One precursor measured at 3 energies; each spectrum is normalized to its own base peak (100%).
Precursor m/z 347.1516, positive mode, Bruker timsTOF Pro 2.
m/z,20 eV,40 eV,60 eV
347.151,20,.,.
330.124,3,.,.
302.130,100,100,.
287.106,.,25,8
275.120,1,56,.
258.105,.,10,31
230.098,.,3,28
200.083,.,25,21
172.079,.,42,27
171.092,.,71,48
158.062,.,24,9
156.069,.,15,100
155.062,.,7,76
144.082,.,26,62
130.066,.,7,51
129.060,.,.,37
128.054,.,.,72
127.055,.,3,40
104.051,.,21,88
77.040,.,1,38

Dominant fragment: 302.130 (C19H16N3O+) at low energy, 156.069 (C10H8N2+) at high energy.
Question: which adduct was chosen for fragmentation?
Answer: [M+H]+
Question: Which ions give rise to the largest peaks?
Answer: 302.130 C19H16N3O+, 258.105 C17H12N3+, 200.083 C11H10N3O+, 158.062 C10H8NO+, 156.069 C10H8N2+, 155.062 C10H7N2+, 130.066 C9H8N+, 104.051 C7H6N+
Question: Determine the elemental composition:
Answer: C20H18N4O2
Question: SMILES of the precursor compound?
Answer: CC(NC(=O)c1cnnc(-c2ccccc2)c1)(C(N)=O)c1ccccc1
